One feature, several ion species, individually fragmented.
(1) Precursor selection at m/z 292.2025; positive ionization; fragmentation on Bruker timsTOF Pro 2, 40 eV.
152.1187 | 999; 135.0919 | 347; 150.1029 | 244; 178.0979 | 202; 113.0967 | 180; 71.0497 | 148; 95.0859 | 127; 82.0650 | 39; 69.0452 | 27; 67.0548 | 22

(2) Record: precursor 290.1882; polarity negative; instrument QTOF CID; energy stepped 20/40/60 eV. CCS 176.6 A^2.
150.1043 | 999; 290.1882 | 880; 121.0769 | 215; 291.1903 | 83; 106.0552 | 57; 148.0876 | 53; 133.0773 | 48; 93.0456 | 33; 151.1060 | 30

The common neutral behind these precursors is 291.1952 from 292.2025 as [M+H]+; 291.1955 from 290.1882 as [M-H]-.
Formula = C16H25N3O2
Fragments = from the [M+H]+ precursor, 178.0979 C9H12N3O+; 152.1187 C8H14N3+; 150.1029 C8H12N3+; 135.0919 C8H11N2+; 113.0967 C7H13O+
Smiles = CCC1OCCCC1C(=O)N1CCC(c2ncc[nH]2)CC1
Name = 1-(2-ethyloxane-3-carbonyl)-4-(1H-imidazol-2-yl)piperidine
